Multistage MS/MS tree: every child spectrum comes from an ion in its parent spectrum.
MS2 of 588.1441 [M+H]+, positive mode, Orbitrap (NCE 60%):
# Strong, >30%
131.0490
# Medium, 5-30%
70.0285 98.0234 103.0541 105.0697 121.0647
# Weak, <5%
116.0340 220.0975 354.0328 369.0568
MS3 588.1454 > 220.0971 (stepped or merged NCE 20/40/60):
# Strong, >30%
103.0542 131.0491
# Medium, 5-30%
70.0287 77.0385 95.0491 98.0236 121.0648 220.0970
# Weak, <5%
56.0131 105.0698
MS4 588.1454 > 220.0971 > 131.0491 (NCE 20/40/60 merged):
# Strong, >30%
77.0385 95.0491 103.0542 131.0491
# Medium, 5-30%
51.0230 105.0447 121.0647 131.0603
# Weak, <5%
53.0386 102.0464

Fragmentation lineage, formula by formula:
C32H28Cl2N3O4+ -(C20H14Cl2N2O)-> C12H14NO3+ -(C3H7NO2)-> C9H7O+
Write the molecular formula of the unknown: C32H27Cl2N3O4. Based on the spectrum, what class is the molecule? Organoheterocyclic compounds > Azoles > Pyrazoles. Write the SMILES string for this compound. COc1ccc2cc(-c3cc(-c4cc(Cl)cc(Cl)c4)nn3C(C)c3ccc(C(=O)NCCC(=O)O)cc3)ccc2c1.
